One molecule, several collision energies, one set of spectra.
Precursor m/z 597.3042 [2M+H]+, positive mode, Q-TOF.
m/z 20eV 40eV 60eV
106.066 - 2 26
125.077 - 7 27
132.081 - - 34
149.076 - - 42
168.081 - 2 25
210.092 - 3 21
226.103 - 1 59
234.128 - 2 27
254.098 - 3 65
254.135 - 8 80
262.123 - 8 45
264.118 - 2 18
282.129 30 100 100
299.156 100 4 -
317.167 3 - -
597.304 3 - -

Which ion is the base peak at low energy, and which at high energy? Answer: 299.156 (C18H20FN2O+) and 282.129 (C18H17FNO+), respectively.
fragments: 299.156 C18H20FN2O+; 282.129 C18H17FNO+; 264.118 C18H15FN+; 262.123 C18H16NO+; 254.098 C16H13FNO+; 234.128 C17H16N+; 226.103 C15H13FN+; 168.081 C12H10N+
formula: C18H19FN2O
smiles: NCc1cccc(NC(=O)C2(c3ccc(F)cc3)CCC2)c1
name: N-[3-(aminomethyl)phenyl]-1-(4-fluorophenyl)cyclobutane-1-carboxamide
